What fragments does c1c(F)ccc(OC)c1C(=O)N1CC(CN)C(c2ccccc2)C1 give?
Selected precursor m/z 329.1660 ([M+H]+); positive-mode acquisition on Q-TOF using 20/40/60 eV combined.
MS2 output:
95.030 15 C6H4F+
97.046 4 C6H6F+
110.017 14 C6H3FO+
138.012 6 C7H3FO2+
153.036 100 C8H6FO2+
329.166 51 C19H22FN2O2+
CCS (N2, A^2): 178.6
